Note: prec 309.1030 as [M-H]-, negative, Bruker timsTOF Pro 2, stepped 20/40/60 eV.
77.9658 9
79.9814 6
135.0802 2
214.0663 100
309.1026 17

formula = C13H18N4O3S
fragments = 214.0663 C8H12N3O2S-, 79.9814 H2NO2S-, 77.9658 NO2S-
smiles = Cc1oncc1CNS(=O)(=O)c1c2c(nn1C)CCCC2
